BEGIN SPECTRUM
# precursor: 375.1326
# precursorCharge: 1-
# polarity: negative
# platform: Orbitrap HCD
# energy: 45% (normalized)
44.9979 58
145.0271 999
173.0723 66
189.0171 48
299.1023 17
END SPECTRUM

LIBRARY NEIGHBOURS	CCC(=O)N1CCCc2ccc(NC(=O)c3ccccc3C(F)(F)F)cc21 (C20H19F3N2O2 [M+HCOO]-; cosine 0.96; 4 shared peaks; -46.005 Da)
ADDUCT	[M-H]-
FORMULA	C20H19F3N2O2
FRAGMENTS	173.0723 C10H9N2O-; 145.0271 C7H4F3-
GROUPS	amide; lactam; benzene ring; trifluoromethyl
SMILES	Cc1cc(NC(=O)c2ccccc2C(F)(F)F)ccc1N1CCCCC1=O
NAME	N-[3-methyl-4-(2-oxopiperidin-1-yl)phenyl]-2-(trifluoromethyl)benzamide
